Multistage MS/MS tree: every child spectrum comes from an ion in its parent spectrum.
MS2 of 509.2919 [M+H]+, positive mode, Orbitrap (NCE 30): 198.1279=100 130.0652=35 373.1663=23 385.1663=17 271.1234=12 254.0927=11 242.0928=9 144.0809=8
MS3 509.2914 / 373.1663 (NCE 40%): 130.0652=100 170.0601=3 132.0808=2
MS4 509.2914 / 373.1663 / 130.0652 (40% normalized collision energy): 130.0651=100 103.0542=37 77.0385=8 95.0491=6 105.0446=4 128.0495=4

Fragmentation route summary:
C32H37N4O2+, minus C10H16 gives C22H21N4O2+, minus C13H13N3O2 gives C9H8N+
State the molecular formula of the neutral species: C32H36N4O2. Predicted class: Pyrroloindoles. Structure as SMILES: C=CC(C)(C)C12CC3C(=O)N4C(CC5(C(C)(C)C=C)c6ccccc6NC45)C(=O)N3C1Nc1ccccc12. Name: Amauromine.
